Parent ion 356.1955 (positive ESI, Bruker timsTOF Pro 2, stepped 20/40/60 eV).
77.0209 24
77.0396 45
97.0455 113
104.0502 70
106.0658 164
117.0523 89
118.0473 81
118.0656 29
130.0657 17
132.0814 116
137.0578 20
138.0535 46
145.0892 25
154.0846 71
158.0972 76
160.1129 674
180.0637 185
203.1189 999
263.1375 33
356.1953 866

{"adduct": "[M+H]+", "formula": "C18H24F3N3O", "fragments": "203.1189 C12H15N2O+; 180.0637 C7H9F3NO+; 117.0523 C6H7F2+", "smiles": "O=C(NC1CCN(c2ccccc2)CC1)N1CCC(C(F)(F)F)CC1", "name": "N-(1-phenylpiperidin-4-yl)-4-(trifluoromethyl)piperidine-1-carboxamide"}
